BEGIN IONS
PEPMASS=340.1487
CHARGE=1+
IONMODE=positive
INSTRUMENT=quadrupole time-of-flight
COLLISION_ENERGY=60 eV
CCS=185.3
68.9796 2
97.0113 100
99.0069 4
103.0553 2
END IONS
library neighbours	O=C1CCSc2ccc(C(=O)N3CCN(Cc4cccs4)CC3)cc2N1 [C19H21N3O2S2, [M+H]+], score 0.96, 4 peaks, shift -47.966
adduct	[M+H]+
candidate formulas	C16H22FN3O2S (-0.7 ppm), C19H21N3OS (+2.6 ppm), C15H27ClFNO2S (-6.1 ppm), C11H19F6N3O2 (+9.7 ppm); 50 CHNOPSFCl formulas within 10 ppm
formula	C19H21N3OS
precursor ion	C19H22N3OS+
fragments	97.0113 C5H5S+
rdbe	11
smiles	N#Cc1ccc(C(=O)NCC2CCN(Cc3cccs3)CC2)cc1
name	4-cyano-N-({1-[(thiophen-2-yl)methyl]piperidin-4-yl}methyl)benzamide
